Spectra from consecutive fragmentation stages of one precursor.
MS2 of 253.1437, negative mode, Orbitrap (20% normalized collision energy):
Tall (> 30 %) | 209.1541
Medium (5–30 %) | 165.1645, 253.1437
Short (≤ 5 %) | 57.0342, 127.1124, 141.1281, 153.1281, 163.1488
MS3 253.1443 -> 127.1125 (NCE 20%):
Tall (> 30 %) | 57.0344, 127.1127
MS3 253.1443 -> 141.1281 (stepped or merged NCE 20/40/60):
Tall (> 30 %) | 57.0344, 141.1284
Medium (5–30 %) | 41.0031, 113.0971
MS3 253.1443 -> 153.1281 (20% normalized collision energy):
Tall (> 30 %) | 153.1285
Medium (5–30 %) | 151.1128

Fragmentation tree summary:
C14H21O4- -(C6H6O3)-> C8H15O-
C14H21O4- -(C5H4O3)-> C9H17O-
C14H21O4- -(C4H4O3)-> C10H17O-
- What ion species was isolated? [M-H]-
- Deduce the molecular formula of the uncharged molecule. C14H22O4
- Molecule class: Gamma butyrolactones
- Compound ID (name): 3-Furancarboxylic acid, tetrahydro-4-methylene-2-octyl-5-oxo-, (2R,3S)-rel-
- SMILES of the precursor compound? C=C1C(=O)OC(CCCCCCCC)C1C(=O)O
